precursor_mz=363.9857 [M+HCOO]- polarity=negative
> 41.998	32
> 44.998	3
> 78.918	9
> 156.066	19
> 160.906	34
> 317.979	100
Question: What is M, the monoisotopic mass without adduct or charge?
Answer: 318.9878
Question: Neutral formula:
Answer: C11H14BrNO3S
Question: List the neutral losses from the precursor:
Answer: CH2O2 (formic acid from the adduct) to 317.979
Question: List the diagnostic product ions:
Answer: 78.918 = bromide, 41.998 = cyanate
Question: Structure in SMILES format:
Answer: O=C(NCC1(O)CCOCC1)c1cc(Br)cs1
Question: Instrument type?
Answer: Orbitrap ID-X
Question: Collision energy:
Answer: NCE 15/20/60 merged
